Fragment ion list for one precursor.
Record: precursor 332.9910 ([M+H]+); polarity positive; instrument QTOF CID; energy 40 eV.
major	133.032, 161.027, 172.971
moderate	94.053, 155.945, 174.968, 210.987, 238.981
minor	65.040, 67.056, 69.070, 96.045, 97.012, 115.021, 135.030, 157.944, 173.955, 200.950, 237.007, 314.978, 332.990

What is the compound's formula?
C11H13BrN2O3S
Candidate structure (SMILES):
O=C(CC1CCS(=O)(=O)C1)Nc1ccc(Br)cn1
